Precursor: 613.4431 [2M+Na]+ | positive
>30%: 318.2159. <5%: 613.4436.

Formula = C16H29N3O2
Instrument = Bruker timsTOF Pro 2
Collision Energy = 20 eV
Ccs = 256.9
